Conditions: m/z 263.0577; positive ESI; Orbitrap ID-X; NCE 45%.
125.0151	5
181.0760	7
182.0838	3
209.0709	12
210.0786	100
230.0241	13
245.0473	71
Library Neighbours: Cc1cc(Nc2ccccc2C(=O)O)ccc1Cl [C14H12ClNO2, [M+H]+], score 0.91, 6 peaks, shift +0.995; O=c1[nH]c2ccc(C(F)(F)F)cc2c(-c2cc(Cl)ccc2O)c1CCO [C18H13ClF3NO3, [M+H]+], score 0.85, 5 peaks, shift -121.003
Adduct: [M+H]+
Formula: C13H11ClN2O2
Precursor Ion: C13H12ClN2O2+
Neutral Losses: H2O (water) to 245.0473
Diagnostic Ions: 125.0151 = chlorobenzyl
Class: Organoheterocyclic compounds > Pyridines and derivatives > Pyridinecarboxylic acids and derivatives
Groups: carboxylic acid; aniline nitrogen; benzene ring; pyridine; aryl chloride
Smiles: Cc1c(Cl)cccc1Nc1ncccc1C(=O)O
Name: Clonixin
